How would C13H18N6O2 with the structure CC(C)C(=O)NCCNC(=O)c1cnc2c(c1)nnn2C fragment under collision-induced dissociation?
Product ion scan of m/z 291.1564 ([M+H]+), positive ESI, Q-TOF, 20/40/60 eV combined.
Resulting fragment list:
Abundant [above 30% of base peak]	133.0407 / 204.0884 [C9H10N5O+] / 221.1147 [C9H13N6O+] / 176.0825
Less abundant [5-30%]	113.1080 [C6H13N2+] / 114.0920 [C6H12NO+] / 161.0499 / 105.0456 / 291.1563 [C13H19N6O2+] / 203.1045 [C9H11N6+] / 78.0342 [C5H4N+] / 106.0292 / 134.0587 / 118.0166 / 175.0979
Low abundance [below 5%]	64.0188 [C4H2N+] / 107.0613 / 149.0711 / 160.0750
